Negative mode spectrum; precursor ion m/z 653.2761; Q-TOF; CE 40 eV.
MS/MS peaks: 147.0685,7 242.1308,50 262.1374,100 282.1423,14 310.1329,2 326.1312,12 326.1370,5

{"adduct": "[2M-H]-", "formula": "C15H19F2N3O3", "fragments": "282.1423 C14H18F2N3O-", "smiles": "Cn1nccc1C(NC(=O)CC12CCCCC1C2(F)F)C(=O)O"}
